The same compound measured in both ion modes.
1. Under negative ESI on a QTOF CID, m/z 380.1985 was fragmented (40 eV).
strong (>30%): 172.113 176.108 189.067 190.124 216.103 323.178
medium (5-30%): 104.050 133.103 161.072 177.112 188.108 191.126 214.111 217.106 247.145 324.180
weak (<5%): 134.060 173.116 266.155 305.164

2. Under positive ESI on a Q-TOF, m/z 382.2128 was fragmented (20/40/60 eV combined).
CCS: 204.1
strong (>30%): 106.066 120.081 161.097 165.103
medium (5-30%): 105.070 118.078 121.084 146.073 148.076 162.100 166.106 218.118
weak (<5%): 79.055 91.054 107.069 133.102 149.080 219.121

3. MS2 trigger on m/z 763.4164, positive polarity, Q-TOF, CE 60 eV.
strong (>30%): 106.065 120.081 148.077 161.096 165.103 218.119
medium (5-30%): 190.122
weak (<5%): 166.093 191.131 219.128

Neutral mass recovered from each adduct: 381.2058 from 380.1985 as [M-H]-; 381.2055 from 382.2128 as [M+H]+; 381.2046 from 763.4164 as [2M+H]+.
1. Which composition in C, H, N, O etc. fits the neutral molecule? C22H27N3O3
2. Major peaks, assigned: from the [2M+H]+ precursor, 165.103 C9H13N2O+, 161.096 C11H13O+, 148.077 C9H10NO+, 120.081 C8H10N+, 106.065 C7H8N+
3. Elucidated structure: CNC(=O)C(NC(=O)CNC(=O)c1ccc(C(C)(C)C)cc1)c1ccccc1
4. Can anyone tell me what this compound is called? 2-{2-[(4-tert-butylphenyl)formamido]acetamido}-N-methyl-2-phenylacetamide
